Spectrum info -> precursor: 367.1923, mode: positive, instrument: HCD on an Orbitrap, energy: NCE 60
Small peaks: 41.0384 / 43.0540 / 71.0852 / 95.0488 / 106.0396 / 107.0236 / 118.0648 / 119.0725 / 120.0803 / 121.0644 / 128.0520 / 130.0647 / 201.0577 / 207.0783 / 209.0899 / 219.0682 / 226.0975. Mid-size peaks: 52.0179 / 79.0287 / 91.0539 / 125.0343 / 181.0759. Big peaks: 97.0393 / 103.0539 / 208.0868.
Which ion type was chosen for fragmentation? [M+H-H2O]+. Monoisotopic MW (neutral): 384.1969. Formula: C19H25BN4O4. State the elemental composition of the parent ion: C19H24BN4O3+. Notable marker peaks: 120.0803 = phenylalanine immonium; 91.0539 = benzyl/tropylium. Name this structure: Bortezomib. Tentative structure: CC(C)CC(NC(=O)C(Cc1ccccc1)NC(=O)c1cnccn1)B(O)O.
